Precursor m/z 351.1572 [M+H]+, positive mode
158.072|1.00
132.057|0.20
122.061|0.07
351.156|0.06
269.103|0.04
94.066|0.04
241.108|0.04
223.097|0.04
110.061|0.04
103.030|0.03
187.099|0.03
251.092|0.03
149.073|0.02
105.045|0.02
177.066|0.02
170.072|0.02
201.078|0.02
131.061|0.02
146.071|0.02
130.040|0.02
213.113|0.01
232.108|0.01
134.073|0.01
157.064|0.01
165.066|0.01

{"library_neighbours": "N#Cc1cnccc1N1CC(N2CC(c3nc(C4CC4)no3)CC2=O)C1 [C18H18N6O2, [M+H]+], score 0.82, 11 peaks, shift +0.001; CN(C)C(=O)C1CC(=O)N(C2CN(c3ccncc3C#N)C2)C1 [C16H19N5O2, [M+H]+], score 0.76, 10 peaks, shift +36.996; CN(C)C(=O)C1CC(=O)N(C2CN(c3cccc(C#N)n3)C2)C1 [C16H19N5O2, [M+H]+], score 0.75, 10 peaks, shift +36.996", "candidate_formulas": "C14H27Cl2F3N2 (-1.2 ppm), C18H18N6O2 (+2.3 ppm), C10H23ClN10S (-4.9 ppm), C12H26ClF3N4S (-5.6 ppm), C19H27O2PS (+8.5 ppm); 74 CHNOPSFCl formulas within 10 ppm", "formula": "C18H18N6O2", "precursor_ion": "C18H19N6O2+", "smiles": "N#Cc1cccnc1N1CC(N2CC(c3nc(C4CC4)no3)CC2=O)C1", "instrument": "Bruker timsTOF Pro 2", "collision_energy": "40 eV", "ccs": "177.0"}
